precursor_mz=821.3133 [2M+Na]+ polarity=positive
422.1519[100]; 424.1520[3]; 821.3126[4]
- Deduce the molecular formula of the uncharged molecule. C21H25N3O3S
- Instrument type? Bruker timsTOF Pro 2
- Collision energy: 20 eV
- CCS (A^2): 277.3
